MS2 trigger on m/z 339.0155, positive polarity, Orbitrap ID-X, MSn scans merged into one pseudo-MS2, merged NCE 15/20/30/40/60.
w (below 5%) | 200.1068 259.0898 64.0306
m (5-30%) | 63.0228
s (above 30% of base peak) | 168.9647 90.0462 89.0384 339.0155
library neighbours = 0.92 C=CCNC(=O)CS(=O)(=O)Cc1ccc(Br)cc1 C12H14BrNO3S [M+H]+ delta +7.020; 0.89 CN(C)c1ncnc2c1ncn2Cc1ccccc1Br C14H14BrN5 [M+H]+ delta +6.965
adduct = [M+H]+
formula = C14H15BrN2OS
groups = thioether, benzene ring, pyrimidine, aryl bromide
smiles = CCc1c(C)[nH]c(SCc2ccc(Br)cc2)nc1=O
